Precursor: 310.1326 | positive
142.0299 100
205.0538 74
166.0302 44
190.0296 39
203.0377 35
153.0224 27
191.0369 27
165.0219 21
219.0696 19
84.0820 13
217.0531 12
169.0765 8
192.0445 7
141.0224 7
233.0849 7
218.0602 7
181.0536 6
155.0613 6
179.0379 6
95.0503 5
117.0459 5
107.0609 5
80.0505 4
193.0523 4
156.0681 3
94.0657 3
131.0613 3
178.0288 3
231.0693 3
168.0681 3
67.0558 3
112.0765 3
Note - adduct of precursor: [M+H]+
Calculate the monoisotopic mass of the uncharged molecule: 309.1244
What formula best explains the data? C15H20ClN3O2
Which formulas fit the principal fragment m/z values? 219.0696 C12H12ClN2+, 205.0538 C11H10ClN2+, 203.0377 C11H8ClN2+, 191.0369 C10H8ClN2+, 165.0219 C8H6ClN2+, 153.0224 C7H6ClN2+, 142.0299 C9H4NO+, 84.0820 C5H10N+
SMILES: CCNc1ccc(Cl)cc1NC(=O)C1CCCCC(=O)N1
MS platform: Bruker timsTOF Pro 2
Which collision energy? 60 eV
CCS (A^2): 174.7
